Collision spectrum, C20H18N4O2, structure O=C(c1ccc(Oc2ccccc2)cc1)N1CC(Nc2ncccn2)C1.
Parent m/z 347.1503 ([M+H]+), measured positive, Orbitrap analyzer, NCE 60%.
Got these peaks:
96.0552; 6 | 97.0393; 15 | 106.0396; 8 | 107.0600; 4 | 108.0552; 10 | 115.0538; 9 | 134.0709; 48 | 141.0695; 64 | 152.0814; 2 | 169.0645; 4 | 197.0593; 100
